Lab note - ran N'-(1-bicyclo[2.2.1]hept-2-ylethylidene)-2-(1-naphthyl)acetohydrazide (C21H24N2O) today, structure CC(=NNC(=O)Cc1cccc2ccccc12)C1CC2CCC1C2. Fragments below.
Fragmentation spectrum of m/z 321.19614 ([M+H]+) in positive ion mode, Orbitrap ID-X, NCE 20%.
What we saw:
94.06473=2%, 108.08028=13%, 119.08511=3%, 121.10070=2%, 136.11163=100%
141.06946=5%, 186.09106=8%, 321.19629=33%
